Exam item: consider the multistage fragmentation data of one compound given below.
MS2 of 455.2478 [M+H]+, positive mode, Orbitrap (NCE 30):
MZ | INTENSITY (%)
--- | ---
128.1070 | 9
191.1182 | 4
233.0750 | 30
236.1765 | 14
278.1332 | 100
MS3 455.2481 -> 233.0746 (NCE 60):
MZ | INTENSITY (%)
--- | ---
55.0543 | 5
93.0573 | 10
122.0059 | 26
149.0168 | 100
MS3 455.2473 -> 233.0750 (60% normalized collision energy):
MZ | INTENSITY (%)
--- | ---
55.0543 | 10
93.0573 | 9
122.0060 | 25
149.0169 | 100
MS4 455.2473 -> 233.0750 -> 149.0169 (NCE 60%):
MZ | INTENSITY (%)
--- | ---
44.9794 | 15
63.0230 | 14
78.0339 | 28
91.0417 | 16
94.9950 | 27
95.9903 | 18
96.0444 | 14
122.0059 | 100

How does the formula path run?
C25H35N4O2S+ -(C13H22N2O)-> C12H13N2OS+ -(C5H8O)-> C7H5N2S+
Formula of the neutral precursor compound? C25H34N4O2S
What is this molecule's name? Tenovin-6
Elucidated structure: CN(C)CCCCC(=O)Nc1ccc(NC(=S)NC(=O)c2ccc(C(C)(C)C)cc2)cc1
